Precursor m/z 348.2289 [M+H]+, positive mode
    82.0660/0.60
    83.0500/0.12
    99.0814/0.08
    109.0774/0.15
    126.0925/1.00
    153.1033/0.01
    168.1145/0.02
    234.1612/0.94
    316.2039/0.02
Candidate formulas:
C19H29N3O3 (+2.1 ppm), C17H31F2N3S (+2.7 ppm), C17H26FN7 (-5.0 ppm), C13H30N7O2P (+5.1 ppm), C16H30F5NO (-9.0 ppm); 20 CHNOPSFCl formulas within 10 ppm
Deduce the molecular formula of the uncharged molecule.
C19H29N3O3
What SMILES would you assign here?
C1CCC(OC)(c2noc(CC3CCN(C(=O)C4CCC4)CC3)n2)C1
Which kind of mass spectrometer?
Bruker timsTOF Pro 2
Which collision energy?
40 eV
CCS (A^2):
177.3
